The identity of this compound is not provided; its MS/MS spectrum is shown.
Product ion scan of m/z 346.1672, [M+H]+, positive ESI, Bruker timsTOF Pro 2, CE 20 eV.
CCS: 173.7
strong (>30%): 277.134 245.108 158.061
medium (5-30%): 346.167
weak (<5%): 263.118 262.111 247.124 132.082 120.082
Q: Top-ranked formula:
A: C20H19N5O
Q: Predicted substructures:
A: methoxy, aniline nitrogen, benzene ring, pyridine
Q: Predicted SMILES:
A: COc1nc2ccccc2cc1CNc1cccc(Cn2cnnc2)c1
